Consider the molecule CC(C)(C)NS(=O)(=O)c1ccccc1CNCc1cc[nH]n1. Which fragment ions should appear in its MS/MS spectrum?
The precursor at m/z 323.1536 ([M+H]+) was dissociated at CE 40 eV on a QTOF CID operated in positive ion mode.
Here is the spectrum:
| ProductMz | Int. | label |
| ----- | ----- | ----- |
| 170.0277 | 100 | C7H8NO2S+ |
| 81.0453 | 70 | C4H5N2+ |
| 134.0066 | 26 | C7H4NS+ |
| 187.0547 | 17 |  |
| 152.0175 | 14 | C7H6NOS+ |
| 109.0113 | 13 | C6H5S+ |
| 153.0014 | 8 | C7H5O2S+ |
| 125.0066 | 6 | C6H5OS+ |
| 267.0916 | 5 | C11H15N4O2S+ |
| 171.0927 | 3 | C11H11N2+ |
Ion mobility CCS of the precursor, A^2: 176.3
